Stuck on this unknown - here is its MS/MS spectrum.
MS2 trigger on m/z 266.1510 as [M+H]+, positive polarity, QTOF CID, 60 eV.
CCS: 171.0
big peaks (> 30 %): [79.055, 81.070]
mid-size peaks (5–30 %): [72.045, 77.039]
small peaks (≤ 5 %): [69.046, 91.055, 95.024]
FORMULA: C13H19N3O3
SMILES: O=C(CCn1ccnc1)NC1CCC(C(=O)O)CC1
